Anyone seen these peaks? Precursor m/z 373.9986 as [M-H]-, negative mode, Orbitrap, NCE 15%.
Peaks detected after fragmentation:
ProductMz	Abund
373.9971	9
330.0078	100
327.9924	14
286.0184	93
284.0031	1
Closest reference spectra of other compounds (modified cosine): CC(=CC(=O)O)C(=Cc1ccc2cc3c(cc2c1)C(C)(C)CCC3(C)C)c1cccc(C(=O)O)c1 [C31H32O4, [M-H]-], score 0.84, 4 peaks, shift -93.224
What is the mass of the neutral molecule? 375.0065
Anyone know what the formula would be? C18H11Cl2NO4
Which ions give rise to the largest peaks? 330.0078 C17H10Cl2NO2-, 327.9924 C17H8Cl2NO2-, 286.0184 C16H10Cl2N-
Canonical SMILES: O=C(O)C(=Cc1c(C(=O)O)[nH]c2cc(Cl)cc(Cl)c12)c1ccccc1
